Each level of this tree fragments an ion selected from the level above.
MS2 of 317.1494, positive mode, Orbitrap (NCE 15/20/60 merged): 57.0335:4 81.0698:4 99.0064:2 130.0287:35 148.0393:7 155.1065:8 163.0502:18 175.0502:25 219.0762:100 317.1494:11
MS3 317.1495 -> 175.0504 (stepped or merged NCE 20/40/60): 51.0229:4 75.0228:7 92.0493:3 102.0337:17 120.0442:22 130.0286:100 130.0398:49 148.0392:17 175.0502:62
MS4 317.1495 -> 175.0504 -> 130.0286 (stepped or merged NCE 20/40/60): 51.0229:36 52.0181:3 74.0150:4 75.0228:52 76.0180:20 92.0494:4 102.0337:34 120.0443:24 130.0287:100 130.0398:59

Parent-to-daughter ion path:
C17H21N2O4+ -(C8H14O2)-> C9H7N2O2+ -(CH3NO)-> C8H4NO+
Name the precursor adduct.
[M+H]+
Write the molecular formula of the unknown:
C17H20N2O4
Compound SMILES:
O=c1[nH]n(CC2COC3(CCCCC3)O2)c(=O)c2ccccc12
